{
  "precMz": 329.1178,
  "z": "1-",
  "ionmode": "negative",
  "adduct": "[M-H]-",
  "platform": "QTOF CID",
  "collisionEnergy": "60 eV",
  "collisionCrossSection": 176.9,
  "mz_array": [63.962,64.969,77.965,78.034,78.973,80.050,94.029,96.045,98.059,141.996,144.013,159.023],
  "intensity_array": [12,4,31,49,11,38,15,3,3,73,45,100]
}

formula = C14H22N2O5S
smiles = COCC1(CCNS(=O)(=O)c2cc(C(=O)O)n(C)c2)CCC1
